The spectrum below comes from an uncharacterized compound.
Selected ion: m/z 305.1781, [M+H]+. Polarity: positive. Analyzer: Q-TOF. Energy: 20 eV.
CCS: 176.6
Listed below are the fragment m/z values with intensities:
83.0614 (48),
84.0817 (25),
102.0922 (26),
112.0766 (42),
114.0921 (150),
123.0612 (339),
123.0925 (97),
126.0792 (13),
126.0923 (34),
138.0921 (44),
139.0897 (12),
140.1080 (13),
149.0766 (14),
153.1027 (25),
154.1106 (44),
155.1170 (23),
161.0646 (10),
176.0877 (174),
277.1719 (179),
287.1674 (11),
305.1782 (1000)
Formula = C16H21FN4O
Smiles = Cc1cc(F)ccc1Cn1cc(CN2CCCC2CO)nn1
